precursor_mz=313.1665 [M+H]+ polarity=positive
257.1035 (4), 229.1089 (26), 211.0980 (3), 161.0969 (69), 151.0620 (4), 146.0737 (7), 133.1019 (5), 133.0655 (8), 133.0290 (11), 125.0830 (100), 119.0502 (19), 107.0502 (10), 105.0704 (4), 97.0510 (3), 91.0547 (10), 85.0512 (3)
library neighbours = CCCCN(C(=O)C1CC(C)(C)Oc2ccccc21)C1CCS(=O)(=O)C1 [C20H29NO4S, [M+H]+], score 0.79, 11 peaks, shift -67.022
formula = C17H20N4O2
precursor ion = C17H21N4O2+
fragments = 229.1089 C12H13N4O+; 161.0969 C11H13O+; 133.0655 C9H9O+; 133.0290 C8H5O2+; 125.0830 C5H9N4+; 119.0502 C8H7O+; 107.0502 C7H7O+; 91.0547 C7H7+
diagnostic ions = 91.0547 = benzyl/tropylium
groups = amide, benzene ring
name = N-(4-cyclopropyl-4H-1,2,4-triazol-3-yl)-2,2-dimethyl-3,4-dihydro-2H-1-benzopyran-4-carboxamide
smiles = CC1(C)CC(C(=O)Nc2nncn2C2CC2)c2ccccc2O1
instrument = Bruker timsTOF Pro 2
collision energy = 40 eV
ccs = 170.1
